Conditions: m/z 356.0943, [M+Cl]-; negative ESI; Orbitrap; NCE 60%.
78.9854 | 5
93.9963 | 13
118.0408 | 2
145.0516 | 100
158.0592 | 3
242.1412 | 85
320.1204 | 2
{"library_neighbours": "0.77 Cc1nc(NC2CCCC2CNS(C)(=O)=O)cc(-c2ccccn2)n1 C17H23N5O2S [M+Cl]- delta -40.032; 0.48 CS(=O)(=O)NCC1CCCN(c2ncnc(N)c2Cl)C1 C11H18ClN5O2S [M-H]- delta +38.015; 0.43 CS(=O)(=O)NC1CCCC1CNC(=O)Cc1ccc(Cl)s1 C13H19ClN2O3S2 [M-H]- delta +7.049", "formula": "C14H19N5O2S", "rdbe": "8", "smiles": "c1cncc2ncnc(NCC3CCN(S(C)(=O)=O)CC3)c12"}
